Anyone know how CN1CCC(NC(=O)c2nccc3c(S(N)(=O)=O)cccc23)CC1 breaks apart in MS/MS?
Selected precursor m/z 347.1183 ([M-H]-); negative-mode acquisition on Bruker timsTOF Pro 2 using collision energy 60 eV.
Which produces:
low abundance [below 5%] at m/z 79.981,116.050.
less abundant [5-30%] at m/z 77.966,144.045.
abundant [above 30% of base peak] at m/z 143.062.
Ion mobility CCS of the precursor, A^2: 192.3
